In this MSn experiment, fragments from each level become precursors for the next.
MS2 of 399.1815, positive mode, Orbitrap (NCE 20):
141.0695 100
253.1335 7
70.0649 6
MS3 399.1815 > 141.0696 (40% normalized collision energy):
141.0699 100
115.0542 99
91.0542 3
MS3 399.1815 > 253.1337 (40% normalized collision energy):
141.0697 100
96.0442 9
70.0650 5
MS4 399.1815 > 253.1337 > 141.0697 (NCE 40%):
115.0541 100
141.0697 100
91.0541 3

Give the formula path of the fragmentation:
C24H23N4O2+ -(C13H14N4O2)-> C11H9+
C24H23N4O2+ -(C8H6N2O)-> C16H17N2O+ -(C5H8N2O)-> C11H9+
{"adduct": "[M+H]+", "formula": "C24H22N4O2", "smiles": "O=C(NCc1cccc2ccccc12)N1CCC(Oc2cnc3ccccc3n2)C1"}
